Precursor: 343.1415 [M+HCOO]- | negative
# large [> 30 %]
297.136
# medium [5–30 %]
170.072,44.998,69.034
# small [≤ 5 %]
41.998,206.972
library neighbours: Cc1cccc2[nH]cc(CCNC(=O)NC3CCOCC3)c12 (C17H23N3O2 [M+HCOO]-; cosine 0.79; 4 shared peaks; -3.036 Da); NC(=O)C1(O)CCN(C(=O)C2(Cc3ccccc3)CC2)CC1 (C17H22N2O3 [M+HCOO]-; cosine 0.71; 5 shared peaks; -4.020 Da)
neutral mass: 298.1430
formula: C16H18N4O2
fragments: 297.136 C16H17N4O2-, 170.072 C10H8N3-, 69.034 C4H5O-
diagnostic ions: 41.998 = cyanate
smiles: NC(=O)C1(O)CCN(c2ccnc(-c3ccccc3)n2)CC1
instrument: Orbitrap ID-X
collision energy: NCE 15/20/60 merged
